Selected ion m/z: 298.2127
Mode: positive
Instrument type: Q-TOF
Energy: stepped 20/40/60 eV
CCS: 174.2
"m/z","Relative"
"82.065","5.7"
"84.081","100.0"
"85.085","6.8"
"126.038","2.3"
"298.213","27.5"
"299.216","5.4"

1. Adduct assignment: [M+H]+
2. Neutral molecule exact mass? 297.2052
3. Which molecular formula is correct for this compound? C15H27N3O3
4. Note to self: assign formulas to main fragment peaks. 84.081 C5H10N+; 82.065 C5H8N+
5. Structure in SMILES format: COC(=O)CCCN1CCN(C(=O)C2CCCN2C)CC1
